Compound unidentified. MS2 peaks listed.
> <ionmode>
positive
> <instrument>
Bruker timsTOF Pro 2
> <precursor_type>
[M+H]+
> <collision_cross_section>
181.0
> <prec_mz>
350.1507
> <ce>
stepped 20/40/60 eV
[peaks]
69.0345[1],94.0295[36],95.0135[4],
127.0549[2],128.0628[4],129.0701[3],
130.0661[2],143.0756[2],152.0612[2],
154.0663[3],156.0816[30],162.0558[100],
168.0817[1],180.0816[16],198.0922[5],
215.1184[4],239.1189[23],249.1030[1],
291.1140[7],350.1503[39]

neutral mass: 349.1426
precursor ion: C20H20N3O3+
fragments: 291.1140 C18H15N2O2+; 239.1189 C15H15N2O+; 162.0558 C9H8NO2+; 156.0816 C11H10N+; 94.0295 C5H4NO+
formula: C20H19N3O3
rdbe: 13
groups: amide; aniline nitrogen; benzene ring; furan; alkyne
smiles: C#Cc1cccc(N(CC(=O)NC)Cc2nc(-c3ccco3)oc2C)c1
